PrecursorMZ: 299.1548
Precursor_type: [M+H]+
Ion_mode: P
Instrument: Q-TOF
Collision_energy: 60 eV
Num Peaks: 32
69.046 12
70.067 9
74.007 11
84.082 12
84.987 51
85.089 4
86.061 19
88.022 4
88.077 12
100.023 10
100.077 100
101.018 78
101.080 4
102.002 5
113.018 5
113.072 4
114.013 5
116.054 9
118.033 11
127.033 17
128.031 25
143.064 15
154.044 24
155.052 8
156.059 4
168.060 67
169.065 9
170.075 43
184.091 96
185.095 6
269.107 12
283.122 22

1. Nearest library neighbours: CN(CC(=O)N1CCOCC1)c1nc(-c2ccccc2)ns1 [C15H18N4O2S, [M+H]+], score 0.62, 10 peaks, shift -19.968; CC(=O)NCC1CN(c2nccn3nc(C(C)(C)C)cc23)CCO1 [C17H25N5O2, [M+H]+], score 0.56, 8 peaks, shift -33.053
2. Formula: C13H22N4O2S
3. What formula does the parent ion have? C13H23N4O2S+
4. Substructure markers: 100.077 = methylene-morpholinium
5. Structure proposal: CN(CC(=O)N1CCOCC1)c1nc(C(C)(C)C)ns1
